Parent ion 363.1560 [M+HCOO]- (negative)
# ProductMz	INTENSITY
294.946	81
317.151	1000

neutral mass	318.1580
candidate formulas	C15H24F2N2OS (+0.2 ppm), C17H22N2O4 (-0.5 ppm), C7H24Cl2N10 (+4.9 ppm); 18 CHNOPSFCl formulas within 5 ppm
formula	C17H22N2O4
precursor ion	C18H23N2O6-
smiles	Cc1ccc(NC(=O)C2CC(=O)N(CC(C)C)C2)cc1C(=O)O
instrument	Orbitrap ID-X
collision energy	15% (normalized)
